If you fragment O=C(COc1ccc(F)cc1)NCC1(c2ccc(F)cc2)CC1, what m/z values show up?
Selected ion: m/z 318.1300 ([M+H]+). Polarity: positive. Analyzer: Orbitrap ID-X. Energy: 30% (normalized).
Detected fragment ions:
strong (>30%): 123.0601 125.0393 149.0758 178.1025
medium (5-30%): 42.0338 97.0444 105.0694 109.0444 121.0445 166.1023 186.0694 286.0808
